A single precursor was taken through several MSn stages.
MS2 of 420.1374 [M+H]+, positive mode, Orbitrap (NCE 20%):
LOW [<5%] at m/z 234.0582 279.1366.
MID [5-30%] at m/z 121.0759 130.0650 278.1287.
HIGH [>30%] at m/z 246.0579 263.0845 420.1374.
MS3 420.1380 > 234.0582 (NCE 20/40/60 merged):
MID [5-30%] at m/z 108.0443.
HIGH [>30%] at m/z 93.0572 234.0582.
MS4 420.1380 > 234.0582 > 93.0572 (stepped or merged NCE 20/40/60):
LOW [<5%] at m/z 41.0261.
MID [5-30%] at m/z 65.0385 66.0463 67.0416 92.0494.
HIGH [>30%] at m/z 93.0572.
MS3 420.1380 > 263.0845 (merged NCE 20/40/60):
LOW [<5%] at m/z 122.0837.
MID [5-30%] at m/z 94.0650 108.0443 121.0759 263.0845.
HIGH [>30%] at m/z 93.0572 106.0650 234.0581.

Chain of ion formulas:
C23H22N3O3S+ -(C11H10N2O)-> C12H12NO2S+ -(C6H5O2S)-> C6H7N+
C23H22N3O3S+ -(C10H7NO)-> C13H15N2O2S+
formula	C23H21N3O3S
smiles	c1ccc(C(CNC(=O)Cc2c[nH]c3ccccc23)S(=O)(=O)c2ccccc2)cn1
